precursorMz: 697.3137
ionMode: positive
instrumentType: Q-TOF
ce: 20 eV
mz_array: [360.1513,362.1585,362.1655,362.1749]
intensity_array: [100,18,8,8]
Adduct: [2M+Na]+
Formula: C14H22F3N3O3
Rdbe: 4
